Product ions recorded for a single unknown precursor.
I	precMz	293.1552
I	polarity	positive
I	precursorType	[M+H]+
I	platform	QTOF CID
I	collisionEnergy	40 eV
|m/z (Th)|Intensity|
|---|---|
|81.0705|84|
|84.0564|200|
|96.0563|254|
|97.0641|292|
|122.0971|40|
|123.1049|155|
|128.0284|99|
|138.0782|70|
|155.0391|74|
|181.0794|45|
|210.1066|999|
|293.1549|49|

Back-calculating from [M+H]+, 293.1552 - 1.0073 yields a neutral mass of 292.1479 Da.
There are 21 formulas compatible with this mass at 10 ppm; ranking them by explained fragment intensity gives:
C10H21FN6OS -0.8 ppm, 100%
C13H20N6S +3.1 ppm, 100%
C12H22ClFN4O +4.5 ppm, 97%
C10H18F2N6O2 +6.8 ppm, 96%
C11H22FN4O2P +5.1 ppm, 93%
Tie-break: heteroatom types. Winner C13H20N6S (+3.1 ppm, RDBE 7); runner-up C10H21FN6OS needs more element kinds.
The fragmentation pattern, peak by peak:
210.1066 C10H16N3S+, loss of C3H5N3
181.0794 C9H13N2S+, loss of C4H8N4
128.0284 C4H6N3S+, loss of C9H15N3
97.0641 C4H7N3+, loss of C9H14N3S
96.0563 C4H6N3+, loss of C9H15N3S
84.0564 C3H6N3+, loss of C10H15N3S
81.0705 C6H9+, loss of C7H12N6S
The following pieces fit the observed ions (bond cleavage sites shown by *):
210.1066 *CNc1nnc(CC2CCCCC2)s1
181.0794 *c1nnc(CC2CCCCC2)s1
128.0284 *CNc1nnc(C*)s1
97.0641 *Cc1cnnn1C
Identification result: 5-(cyclohexylmethyl)-N-[(1-methyl-1H-1,2,3-triazol-5-yl)methyl]-1,3,4-thiadiazol-2-amine (C13H20N6S) with SMILES Cn1nncc1CNc1nnc(CC2CCCCC2)s1.
